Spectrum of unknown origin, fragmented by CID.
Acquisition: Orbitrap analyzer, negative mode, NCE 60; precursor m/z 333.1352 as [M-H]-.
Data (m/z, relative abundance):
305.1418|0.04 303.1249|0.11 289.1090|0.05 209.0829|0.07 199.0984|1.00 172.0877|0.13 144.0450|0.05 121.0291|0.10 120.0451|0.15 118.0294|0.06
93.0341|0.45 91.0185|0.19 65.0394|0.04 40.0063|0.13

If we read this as [M-H]-, the neutral should be 333.1352 + 1.0073 = 334.1425 Da.
The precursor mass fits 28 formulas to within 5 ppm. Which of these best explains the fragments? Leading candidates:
C9H16F2N10O2 -0.3 ppm, 100%
C19H18N4O2 -1.5 ppm, 100%
C10H20FN8O2P -1.8 ppm, 100%
C12H15FN10O +3.1 ppm, 94%
C16H19FN4O3 -4.9 ppm, 98%
Tie-break: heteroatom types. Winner C19H18N4O2 (-1.5 ppm, RDBE 13); runner-up C9H16F2N10O2 needs more element kinds.
Subformula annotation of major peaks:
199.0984 C11H11N4-, loss of C8H6O2
172.0877 C10H10N3-, loss of C9H7NO2
120.0451 C7H6NO-, loss of C12H11N3O
93.0341 C6H5O-, loss of C13H12N4O
91.0185 C6H3O-, loss of C13H14N4O
Structural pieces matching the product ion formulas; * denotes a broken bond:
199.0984 *Nc1nc(-c2ccc(C)cc2)nnc1C
We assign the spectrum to N-[(2H-1,3-BENZODIOXOL-5-YL)METHYL]-6-METHYL-3-(4-METHYLPHENYL)-1,2,4-TRIAZIN-5-AMINE, formula C19H18N4O2, SMILES c12cc(CNc3nc(-c4ccc(C)cc4)nnc3C)ccc1OCO2.
